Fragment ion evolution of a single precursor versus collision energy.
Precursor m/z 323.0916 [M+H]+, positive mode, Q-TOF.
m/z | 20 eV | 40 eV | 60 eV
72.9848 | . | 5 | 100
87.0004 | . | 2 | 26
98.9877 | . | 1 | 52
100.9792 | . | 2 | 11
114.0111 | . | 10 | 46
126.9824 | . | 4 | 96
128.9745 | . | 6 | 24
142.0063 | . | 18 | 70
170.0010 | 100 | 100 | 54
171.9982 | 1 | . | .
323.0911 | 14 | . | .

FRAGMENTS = 170.0010 C7H5ClNO2+, 142.0063 C6H5ClNO+, 114.0111 C5H5ClN+, 98.9877 C4H2ClN+
FORMULA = C14H15ClN4O3
SMILES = COc1ncc(C(=O)N2CCC(c3nc(C)no3)C2)cc1Cl
